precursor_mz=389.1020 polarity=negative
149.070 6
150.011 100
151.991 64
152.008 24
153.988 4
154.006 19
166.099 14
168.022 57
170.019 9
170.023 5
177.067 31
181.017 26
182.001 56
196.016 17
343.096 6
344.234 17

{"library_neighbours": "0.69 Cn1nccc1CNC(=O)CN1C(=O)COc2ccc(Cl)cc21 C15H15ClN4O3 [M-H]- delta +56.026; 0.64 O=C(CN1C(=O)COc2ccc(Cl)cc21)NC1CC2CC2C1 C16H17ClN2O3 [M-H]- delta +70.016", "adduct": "[M-H]-", "candidate_formulas": "C18H19ClN4O4 (-0.5 ppm), C19H14F4N4O (-2.8 ppm), C18H17F2N4O2P (+9.1 ppm), C14H22F3O7P (+9.6 ppm); 171 CHNOPSFCl formulas within 10 ppm", "formula": "C18H19ClN4O4", "smiles": "Cn1cccc1C(=O)NCCNC(=O)CN1C(=O)COc2ccc(Cl)cc21", "instrument": "Bruker timsTOF Pro 2", "collision_energy": "40 eV", "ccs": "194.0"}
